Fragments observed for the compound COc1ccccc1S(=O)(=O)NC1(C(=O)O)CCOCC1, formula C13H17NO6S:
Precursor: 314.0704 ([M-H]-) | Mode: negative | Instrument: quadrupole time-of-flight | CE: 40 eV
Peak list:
S (above 30% of base peak): 77.0403 [C6H5-],107.0498 [C7H7O-],171.0115 [C7H7O3S-],186.0233 [C7H8NO3S-]
M (5-30%): 77.9660 [NO2S-],105.0354 [C7H5O-],107.0382 [C6H5NO-],153.9966 [C6H4NO2S-]
W (below 5%): 108.0215 [C6H4O2-]
